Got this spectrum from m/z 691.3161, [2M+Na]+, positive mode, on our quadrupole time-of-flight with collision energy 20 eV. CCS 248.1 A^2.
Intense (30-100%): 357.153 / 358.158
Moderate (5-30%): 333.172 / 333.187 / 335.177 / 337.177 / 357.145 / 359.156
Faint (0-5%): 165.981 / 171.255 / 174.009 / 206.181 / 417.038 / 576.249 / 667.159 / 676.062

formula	C16H22N4O4
smiles	COCCn1ccc(NC(=O)NCc2cccc(OC)c2OC)n1
